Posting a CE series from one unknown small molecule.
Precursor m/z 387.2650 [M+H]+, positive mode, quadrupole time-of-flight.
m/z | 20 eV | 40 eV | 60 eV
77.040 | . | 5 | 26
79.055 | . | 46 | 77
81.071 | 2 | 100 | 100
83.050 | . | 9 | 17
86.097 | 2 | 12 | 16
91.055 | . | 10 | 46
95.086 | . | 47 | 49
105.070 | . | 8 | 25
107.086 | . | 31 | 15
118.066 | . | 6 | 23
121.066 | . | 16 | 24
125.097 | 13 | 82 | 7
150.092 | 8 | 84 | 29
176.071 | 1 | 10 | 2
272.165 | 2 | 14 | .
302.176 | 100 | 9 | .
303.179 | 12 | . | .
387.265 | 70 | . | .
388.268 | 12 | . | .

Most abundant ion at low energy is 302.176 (C18H24NO3+); at high energy it is 81.071 (C6H9+).
Q: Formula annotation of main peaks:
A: 302.176 C18H24NO3+; 272.165 C17H22NO2+; 176.071 C10H10NO2+; 150.092 C9H12NO+; 125.097 C8H13O+; 121.066 C8H9O+; 118.066 C8H8N+; 107.086 C8H11+
Q: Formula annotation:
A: C23H34N2O3
Q: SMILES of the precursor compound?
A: COc1ccccc1C(CNC(=O)C1(C2CC2)CCOCC1)N1CCCCC1
